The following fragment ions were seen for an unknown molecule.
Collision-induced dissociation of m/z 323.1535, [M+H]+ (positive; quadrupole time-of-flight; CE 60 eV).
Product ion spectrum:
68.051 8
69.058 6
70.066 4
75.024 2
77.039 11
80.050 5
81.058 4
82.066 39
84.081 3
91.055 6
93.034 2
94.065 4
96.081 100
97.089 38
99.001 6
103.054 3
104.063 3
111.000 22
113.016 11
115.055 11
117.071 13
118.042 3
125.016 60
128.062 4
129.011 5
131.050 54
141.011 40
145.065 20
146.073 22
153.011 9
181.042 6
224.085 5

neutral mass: 322.1448
diagnostic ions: 125.016 = chlorobenzyl, 77.039 = phenyl
formula: C17H23ClN2O2
smiles: O=C(CN1CCC(Oc2ccccc2Cl)CC1)NCC1CC1
